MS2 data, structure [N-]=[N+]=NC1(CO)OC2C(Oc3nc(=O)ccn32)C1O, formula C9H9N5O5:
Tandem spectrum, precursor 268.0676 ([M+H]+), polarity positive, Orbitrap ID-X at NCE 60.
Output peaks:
41.039:42[C3H5+] 42.034:200 43.018:216[C2H3O+] 53.002:64[C3HO+] 55.018:78[C3H3O+] 56.049:153 68.013:38 70.029:999 82.029:31 84.044:231 85.040:56[C3H5N2O+] 88.039:28 95.024:179[C4H3N2O+] 96.008:504[C4H2NO2+] 109.040:36[C5H5N2O+] 112.039:155 113.034:869[C4H5N2O2+] 137.035:201[C6H5N2O2+]
